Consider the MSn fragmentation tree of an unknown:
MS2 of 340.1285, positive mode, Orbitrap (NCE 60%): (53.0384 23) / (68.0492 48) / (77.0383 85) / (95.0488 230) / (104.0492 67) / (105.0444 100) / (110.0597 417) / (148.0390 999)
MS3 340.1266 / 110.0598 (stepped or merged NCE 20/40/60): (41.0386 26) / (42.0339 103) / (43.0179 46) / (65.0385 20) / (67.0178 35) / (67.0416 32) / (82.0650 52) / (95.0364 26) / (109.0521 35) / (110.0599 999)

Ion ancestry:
C18H18N3O4+, minus C12H10N2O3 gives C6H8NO+
Adduct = [M+H]+
Formula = C18H17N3O4
Smiles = Cc1cc(OC2CN(C(=O)Cn3c(=O)oc4ccccc43)C2)ccn1
